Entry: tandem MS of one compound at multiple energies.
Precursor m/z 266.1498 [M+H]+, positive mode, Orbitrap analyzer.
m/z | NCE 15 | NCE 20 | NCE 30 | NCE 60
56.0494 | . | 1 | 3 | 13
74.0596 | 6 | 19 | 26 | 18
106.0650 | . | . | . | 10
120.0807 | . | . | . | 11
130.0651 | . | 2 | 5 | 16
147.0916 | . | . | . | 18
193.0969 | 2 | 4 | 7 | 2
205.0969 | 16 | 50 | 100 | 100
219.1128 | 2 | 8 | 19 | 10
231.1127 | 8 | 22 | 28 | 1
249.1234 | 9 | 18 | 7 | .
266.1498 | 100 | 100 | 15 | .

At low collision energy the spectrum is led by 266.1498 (C13H20N3O3+); at high energy, 205.0969 (C11H13N2O2+) takes over.
Top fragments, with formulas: 249.1234 C13H17N2O3+, 231.1127 C13H15N2O2+, 219.1128 C12H15N2O2+, 205.0969 C11H13N2O2+, 147.0916 C9H11N2+, 130.0651 C9H8N+, 120.0807 C8H10N+, 106.0650 C7H8N+. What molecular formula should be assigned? C13H19N3O3. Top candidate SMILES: NCC(O)CNc1ccc(N2CCOCC2=O)cc1.
